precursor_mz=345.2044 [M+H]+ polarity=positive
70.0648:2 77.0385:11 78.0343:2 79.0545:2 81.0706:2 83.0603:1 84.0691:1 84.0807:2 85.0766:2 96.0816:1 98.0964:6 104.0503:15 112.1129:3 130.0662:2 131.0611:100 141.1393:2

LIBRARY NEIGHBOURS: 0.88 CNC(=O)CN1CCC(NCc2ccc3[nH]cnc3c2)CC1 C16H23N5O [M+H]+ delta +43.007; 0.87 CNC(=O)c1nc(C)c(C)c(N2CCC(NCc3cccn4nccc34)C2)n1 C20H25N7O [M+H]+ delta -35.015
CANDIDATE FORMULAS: C19H27F3O2 (+2.3 ppm), C17H24N6O2 (+3.0 ppm), C22H26F2O (+5.7 ppm), C17H26F6 (+9.5 ppm); 37 CHNOPSFCl formulas within 10 ppm
FORMULA: C17H24N6O2
FRAGMENTS: 104.0503 C7H6N+, 98.0964 C6H12N+, 77.0385 C6H5+
RDBE: 9
NAME: 1-[4-(2-hydroxy-2-methylpropyl)piperazin-1-yl]-2-[4-(1H-1,2,3,4-tetrazol-1-yl)phenyl]ethan-1-one
SMILES: CC(C)(O)CN1CCN(C(=O)Cc2ccc(-n3cnnn3)cc2)CC1
INSTRUMENT: Bruker timsTOF Pro 2
COLLISION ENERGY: 60 eV
CCS: 180.3
